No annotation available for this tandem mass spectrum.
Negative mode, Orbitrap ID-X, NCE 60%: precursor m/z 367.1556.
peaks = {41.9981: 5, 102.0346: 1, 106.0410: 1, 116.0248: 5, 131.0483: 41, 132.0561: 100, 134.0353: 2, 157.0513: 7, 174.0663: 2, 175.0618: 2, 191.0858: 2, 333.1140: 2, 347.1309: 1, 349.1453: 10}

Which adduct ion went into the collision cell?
[M-H]-
Anyone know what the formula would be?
C23H20N4O
What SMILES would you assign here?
Cc1nc2nccc(C(=O)N3CCc4ccccc4C3c3ccccc3)c2[nH]1
